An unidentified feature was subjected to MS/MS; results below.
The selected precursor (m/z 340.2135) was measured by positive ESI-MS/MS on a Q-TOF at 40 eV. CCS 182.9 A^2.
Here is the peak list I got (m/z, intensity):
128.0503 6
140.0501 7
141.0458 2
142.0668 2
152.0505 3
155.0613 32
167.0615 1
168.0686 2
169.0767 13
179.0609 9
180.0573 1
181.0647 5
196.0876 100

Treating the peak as [M+H]+ leaves a neutral of 340.2135 - 1.0073 = 339.2062 Da.
Q: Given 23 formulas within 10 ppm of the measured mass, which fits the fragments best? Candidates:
C19H25N5O +0.9 ppm, 100%
C15H30FNO6 +1.5 ppm, 13%
C11H29N7O3S +2.8 ppm, 70%
C14H25F4N5 +4.8 ppm, 3%
C15H33NO5S -5.1 ppm, 32%
Formula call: C19H25N5O | +0.9 ppm | RDBE 10
Key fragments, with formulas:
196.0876 C12H10N3+, loss of C7H16N2O
179.0609 C12H7N2+, loss of C7H19N3O
169.0767 C11H9N2+, loss of C8H17N3O
155.0613 C10H7N2+, loss of C9H19N3O
152.0505 C11H6N+, loss of C8H20N4O
140.0501 C10H6N+, loss of C9H20N4O
Substructures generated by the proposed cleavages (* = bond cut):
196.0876 *Cc1cn(C)nc1-c1ccc(C#N)cc1
169.0767 *Cc1cn(C)nc1-c1ccc(*)cc1
155.0613 *c1ccc(-c2nn(C)cc2*)cc1
Which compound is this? 4-[1-methyl-4-({[1-(4-methylmorpholin-2-yl)ethyl]amino}methyl)-1H-pyrazol-3-yl]benzonitrile, C19H25N5O, SMILES CC(NCc1cn(C)nc1-c1ccc(C#N)cc1)C1CN(C)CCO1.
